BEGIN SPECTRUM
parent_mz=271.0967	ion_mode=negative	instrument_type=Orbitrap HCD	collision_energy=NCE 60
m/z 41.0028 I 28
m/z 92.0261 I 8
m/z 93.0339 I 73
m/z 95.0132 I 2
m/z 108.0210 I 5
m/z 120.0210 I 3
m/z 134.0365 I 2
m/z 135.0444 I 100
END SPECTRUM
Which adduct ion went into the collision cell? [M-H]-
Give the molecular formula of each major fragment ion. 135.0444 C8H7O2-; 108.0210 C6H4O2-; 93.0339 C6H5O-; 92.0261 C6H4O-; 41.0028 C2HO-
Loss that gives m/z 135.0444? C8H8O2
Assigned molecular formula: C16H16O4
Sum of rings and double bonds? 9
Functional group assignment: ketone; phenol; methoxy; benzene ring
Identify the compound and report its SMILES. COc1cc(O)ccc1CCC(=O)c1ccc(O)cc1
Name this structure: Loureirin C
